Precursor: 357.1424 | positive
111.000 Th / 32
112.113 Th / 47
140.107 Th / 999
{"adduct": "[M+Na]+", "neutral_mass": "334.1529", "formula": "C17H22N2O5", "precursor_ion": "C17H22N2NaO5+", "fragments": "140.107 C8H14NO+; 112.113 C7H14N+", "smiles": "COC(=O)Nc1cccc(C(=O)OCCN2CCCCCC2=O)c1", "instrument": "Bruker timsTOF Pro 2", "collision_energy": "40 eV", "ccs": "177.9"}
